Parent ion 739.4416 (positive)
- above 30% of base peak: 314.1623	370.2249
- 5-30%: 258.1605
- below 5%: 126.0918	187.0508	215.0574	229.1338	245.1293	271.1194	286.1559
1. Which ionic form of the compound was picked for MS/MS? [2M+H]+
2. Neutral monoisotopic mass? 369.2165
3. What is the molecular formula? C20H27N5O2
4. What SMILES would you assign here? CC1CCCCN1C(=O)c1ccc(NC(=O)c2cn(C(C)(C)C)nn2)cc1
5. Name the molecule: 1-tert-butyl-N-[4-(2-methylpiperidine-1-carbonyl)phenyl]-1H-1,2,3-triazole-4-carboxamide
6. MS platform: Bruker timsTOF Pro 2
7. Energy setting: 20/40/60 eV combined
8. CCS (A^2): 293.3
